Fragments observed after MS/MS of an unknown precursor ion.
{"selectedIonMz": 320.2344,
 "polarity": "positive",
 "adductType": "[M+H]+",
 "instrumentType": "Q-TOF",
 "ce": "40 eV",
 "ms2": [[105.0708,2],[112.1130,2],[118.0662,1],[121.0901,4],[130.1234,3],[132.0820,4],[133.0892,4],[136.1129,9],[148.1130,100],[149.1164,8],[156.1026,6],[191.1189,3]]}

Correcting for [M+H]+, the parent compound comes out at 320.2344 - 1.0073 = 319.2271 Da.
10 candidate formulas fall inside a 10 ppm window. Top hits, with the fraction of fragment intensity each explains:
C15H30FN3O3 0.0 ppm, 17%
C18H29N3O2 +3.6 ppm, 97%
C23H29N -9.0 ppm, 83%
Alternative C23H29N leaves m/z 156.1026 unexplained; C18H29N3O2 annotates it as C8H14NO2+.
Fragment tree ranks C18H29N3O2 first (+3.6 ppm, RDBE 6).
Interpreting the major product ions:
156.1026 C8H14NO2+, loss of C10H16N2
148.1130 C10H14N+, loss of C8H16N2O2
136.1129 C9H14N+, loss of C9H16N2O2
133.0892 C9H11N+, loss of C9H19N2O2
132.0820 C9H10N+, loss of C9H20N2O2
121.0901 C8H11N+, loss of C10H19N2O2
Structural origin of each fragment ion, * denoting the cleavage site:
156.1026 *C(=O)N1CCC(C)(CO)CC1
148.1130 *Cc1ccc(C)cc1N(C)C
136.1129 *c1ccc(C)cc1N(C)C
133.0892 *c1ccc(C)cc1N(C)C
Formula C18H29N3O2 - structure Cc1ccc(CNC(=O)N2CCC(C)(CO)CC2)c(N(C)C)c1.
